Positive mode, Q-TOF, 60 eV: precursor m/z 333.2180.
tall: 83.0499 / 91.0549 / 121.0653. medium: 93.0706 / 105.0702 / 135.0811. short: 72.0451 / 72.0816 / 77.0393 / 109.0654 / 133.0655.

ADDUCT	[M+H]+
NEUTRAL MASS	332.2100
PRECURSOR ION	C19H29N2O3+
FRAGMENTS	135.0811 C9H11O+; 105.0702 C8H9+; 91.0549 C7H7+; 83.0499 C5H7O+; 77.0393 C6H5+
FORMULA	C19H28N2O3
RDBE	7
SMILES	O=C(CCNC(=O)C1CC1C)NCC(C)(C)c1ccccc1OC
